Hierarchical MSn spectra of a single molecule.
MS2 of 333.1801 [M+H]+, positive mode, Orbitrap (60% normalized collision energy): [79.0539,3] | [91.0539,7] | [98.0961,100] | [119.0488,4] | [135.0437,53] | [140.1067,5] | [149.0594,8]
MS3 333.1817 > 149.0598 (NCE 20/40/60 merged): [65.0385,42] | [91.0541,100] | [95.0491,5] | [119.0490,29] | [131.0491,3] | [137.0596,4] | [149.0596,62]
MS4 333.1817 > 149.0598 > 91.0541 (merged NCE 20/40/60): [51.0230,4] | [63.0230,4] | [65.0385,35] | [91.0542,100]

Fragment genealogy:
C18H25N2O4+ -(C9H16N2O2)-> C9H9O2+ -(C2H2O2)-> C7H7+
- what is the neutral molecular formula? C18H24N2O4
- Give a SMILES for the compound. CC(=O)N1CCC(CNC(=O)CCc2cccc3c2OCO3)CC1
